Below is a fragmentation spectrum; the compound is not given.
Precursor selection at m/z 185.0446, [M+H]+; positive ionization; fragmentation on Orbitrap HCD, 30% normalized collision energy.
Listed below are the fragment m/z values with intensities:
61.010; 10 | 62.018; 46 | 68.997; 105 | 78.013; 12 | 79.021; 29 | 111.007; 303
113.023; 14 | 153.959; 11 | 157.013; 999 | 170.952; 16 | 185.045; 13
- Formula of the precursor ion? C8H9O5+
- Provide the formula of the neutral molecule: C8H8O5
- What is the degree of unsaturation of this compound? 5
- Connectivity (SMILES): CCOc1cc(C(=O)O)oc(=O)c1
